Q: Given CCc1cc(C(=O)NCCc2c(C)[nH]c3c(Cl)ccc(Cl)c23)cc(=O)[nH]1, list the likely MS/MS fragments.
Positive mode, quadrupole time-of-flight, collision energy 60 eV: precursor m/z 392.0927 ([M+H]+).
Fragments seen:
77.0391 79
79.0548 75
122.0607 72
123.0684 308
127.0549 42
128.0621 81
154.0658 67
155.0728 79
156.0807 84
164.0268 194
167.0818 62
190.0422 583
191.0498 999
210.9954 178
212.0025 113
226.0187 165
CCS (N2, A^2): 183.3
